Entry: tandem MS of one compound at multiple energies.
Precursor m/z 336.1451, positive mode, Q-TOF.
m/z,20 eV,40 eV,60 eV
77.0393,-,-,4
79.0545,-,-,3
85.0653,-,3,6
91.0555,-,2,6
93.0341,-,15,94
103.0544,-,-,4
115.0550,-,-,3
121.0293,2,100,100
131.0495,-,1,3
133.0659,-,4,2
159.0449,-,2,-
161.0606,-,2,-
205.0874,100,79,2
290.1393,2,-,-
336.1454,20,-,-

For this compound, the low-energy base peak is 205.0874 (C12H13O3+) and the high-energy base peak is 121.0293 (C7H5O2+).
- Which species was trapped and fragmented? [M+H]+
- What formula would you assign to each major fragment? 205.0874 C12H13O3+, 121.0293 C7H5O2+, 93.0341 C6H5O+
- Formula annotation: C17H21NO6
- Annotated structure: C1COC(C(=O)O)CN1C(=O)c1cccc(OCC2CCCO2)c1
